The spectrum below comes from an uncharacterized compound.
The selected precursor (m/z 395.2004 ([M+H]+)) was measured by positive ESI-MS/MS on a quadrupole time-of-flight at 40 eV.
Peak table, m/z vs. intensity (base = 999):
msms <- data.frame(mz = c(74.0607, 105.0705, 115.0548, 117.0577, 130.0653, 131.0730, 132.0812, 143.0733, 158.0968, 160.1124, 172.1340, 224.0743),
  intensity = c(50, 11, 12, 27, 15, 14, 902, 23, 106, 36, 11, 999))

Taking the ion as [M+H]+, the neutral mass is 395.2004 - 1.0073 = 394.1931 Da.
Mass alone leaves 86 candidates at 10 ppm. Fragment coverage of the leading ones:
C18H24F2N6O2 +0.6 ppm, 100%
C19H28FN4O2P -0.7 ppm, 100%
C20H30N2O4S +1.3 ppm, 100%
C21H23FN6O +3.5 ppm, 100%
C14H31N6O3PS +3.9 ppm, 94%
Spectrum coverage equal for C20H30N2O4S and C18H24F2N6O2. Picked C20H30N2O4S, +1.3 ppm, RDBE 7.
My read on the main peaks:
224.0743 C11H14NO2S+, loss of C9H17NO2
160.1124 C11H14N+, loss of C9H17NO4S
158.0968 C11H12N+, loss of C9H19NO4S
132.0812 C9H10N+, loss of C11H21NO4S
74.0607 C3H8NO+, loss of C17H23NO3S
The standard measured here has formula C20H30N2O4S and structure CC(NC1CCOC2(CCOCC2)C1)c1cccc(N2CCCS2(=O)=O)c1.
